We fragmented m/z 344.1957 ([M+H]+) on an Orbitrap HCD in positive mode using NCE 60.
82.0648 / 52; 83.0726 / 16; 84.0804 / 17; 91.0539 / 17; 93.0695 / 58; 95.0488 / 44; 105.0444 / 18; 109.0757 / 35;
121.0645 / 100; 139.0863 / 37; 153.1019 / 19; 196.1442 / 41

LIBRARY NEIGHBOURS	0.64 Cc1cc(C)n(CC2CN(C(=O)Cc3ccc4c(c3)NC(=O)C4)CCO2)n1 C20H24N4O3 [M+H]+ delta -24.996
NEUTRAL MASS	343.1896
FORMULA	C19H25N3O3
PRECURSOR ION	C19H26N3O3+
DIAGNOSTIC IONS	84.0804 = tetrahydropyridinium (piperidine type)
SMILES	CC(Oc1ccccc1)C(=O)N1CCC(c2nnc(C(C)C)o2)CC1
